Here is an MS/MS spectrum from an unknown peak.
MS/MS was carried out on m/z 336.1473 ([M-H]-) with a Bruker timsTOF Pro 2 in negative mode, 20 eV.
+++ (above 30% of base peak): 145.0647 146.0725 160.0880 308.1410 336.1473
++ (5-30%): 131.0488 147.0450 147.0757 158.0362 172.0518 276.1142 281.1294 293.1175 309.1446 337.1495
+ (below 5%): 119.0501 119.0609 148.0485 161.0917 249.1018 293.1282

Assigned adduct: [M-H]-. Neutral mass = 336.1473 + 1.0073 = 337.1546 Da.
The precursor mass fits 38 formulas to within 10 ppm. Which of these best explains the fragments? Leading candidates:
C15H20FN5O3 -1.3 ppm, 66%
C9H21FN9O2P +1.8 ppm, 82%
C18H19N5O2 +2.1 ppm, 85%
Fragments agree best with C18H19N5O2, which has 12 rings plus double bonds and a +2.1 ppm error.
Annotated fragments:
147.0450 C9H7O2-, loss of C9H11N5
145.0647 C10H9O-, loss of C8H9N5O
131.0488 C9H7O-, loss of C9H11N5O
119.0501 C8H7O-, loss of C10H11N5O
Candidate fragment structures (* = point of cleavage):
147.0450 *Oc1ccccc1CCC(*)=O
131.0488 *C(=O)CCc1ccccc1*
119.0501 *Cc1ccccc1OC
Compound: 3-(2-methoxyphenyl)-N-[4-methyl-3-(1H-1,2,3,4-tetrazol-1-yl)phenyl]propanamide. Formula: C18H19N5O2. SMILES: COc1ccccc1CCC(=O)Nc1ccc(C)c(-n2cnnn2)c1.
